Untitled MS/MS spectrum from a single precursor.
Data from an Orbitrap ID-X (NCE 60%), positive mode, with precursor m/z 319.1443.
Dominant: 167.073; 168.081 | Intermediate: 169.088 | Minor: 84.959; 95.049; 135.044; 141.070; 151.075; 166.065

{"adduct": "[M+H]+", "formula": "C20H18N2O2", "name": "4-methoxy-N',N'-diphenylbenzohydrazide", "smiles": "COc1ccc(C(=O)NN(c2ccccc2)c2ccccc2)cc1"}
